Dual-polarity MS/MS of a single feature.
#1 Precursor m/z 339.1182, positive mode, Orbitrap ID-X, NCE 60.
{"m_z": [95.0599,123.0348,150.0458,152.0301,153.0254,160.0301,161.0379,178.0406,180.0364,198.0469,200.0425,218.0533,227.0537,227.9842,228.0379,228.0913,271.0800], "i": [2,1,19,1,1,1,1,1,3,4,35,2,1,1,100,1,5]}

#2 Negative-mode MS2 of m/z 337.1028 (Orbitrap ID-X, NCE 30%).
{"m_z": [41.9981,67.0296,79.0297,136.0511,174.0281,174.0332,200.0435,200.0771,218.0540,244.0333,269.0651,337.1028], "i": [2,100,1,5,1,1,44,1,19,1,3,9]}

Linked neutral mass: 338.1109 from 339.1182 as [M+H]+, 338.1101 from 337.1028 as [M-H]-
Which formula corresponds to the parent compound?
C14H13F3N6O
Assigned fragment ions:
from the [M+H]+ precursor, 271.0800 C11H10F3N4O+, 228.0379 C9H5F3N3O+, 200.0425 C8H5F3N3+, 180.0364 C8H4F2N3+
What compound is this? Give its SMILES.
Cn1nc(C(F)(F)F)c2cc(C(=O)NCCn3cccn3)cnc21
